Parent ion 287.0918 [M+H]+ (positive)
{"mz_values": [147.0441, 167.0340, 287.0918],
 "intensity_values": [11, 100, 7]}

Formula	C16H14O5
Fragments	167.0340 C8H7O4+, 147.0441 C9H7O2+
Smiles	COc1cc(O)cc(O)c1C(=O)C=Cc1ccc(O)cc1
Name	Helichrysetin
Main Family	Zingiberaceae
Instrument	Orbitrap ID-X
Collision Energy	NCE 30
